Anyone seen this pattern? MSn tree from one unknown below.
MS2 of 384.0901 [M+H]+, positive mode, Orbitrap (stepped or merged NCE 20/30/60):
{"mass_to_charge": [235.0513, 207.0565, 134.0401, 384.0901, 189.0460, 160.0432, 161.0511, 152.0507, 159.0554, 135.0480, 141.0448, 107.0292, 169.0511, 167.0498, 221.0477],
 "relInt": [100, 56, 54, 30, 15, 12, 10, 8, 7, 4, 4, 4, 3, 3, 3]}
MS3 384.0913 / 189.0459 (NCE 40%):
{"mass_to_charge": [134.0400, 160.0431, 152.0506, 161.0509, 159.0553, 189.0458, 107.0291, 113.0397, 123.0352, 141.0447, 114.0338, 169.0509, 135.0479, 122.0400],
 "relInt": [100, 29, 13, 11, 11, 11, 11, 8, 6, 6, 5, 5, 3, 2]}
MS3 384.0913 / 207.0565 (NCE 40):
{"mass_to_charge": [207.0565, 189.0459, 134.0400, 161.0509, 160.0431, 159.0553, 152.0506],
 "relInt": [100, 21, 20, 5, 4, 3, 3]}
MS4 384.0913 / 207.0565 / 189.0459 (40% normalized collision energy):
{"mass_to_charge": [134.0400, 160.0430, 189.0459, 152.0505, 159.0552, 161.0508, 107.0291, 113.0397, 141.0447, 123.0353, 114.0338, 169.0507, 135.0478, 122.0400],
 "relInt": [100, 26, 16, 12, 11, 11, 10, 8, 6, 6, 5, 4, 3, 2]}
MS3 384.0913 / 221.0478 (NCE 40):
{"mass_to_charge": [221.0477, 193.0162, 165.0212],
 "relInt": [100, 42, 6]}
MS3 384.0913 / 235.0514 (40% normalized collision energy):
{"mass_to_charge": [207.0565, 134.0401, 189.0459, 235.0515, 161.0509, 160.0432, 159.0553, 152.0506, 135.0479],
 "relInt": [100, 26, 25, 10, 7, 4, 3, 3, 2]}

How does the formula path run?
C20H16ClFN3O2+, minus C10H10ClNO gives C10H6FN2O+
formula	C20H15ClFN3O2
smiles	O=C(c1nn(-c2ccc(F)cc2)ccc1=O)N1CCCc2cc(Cl)ccc21
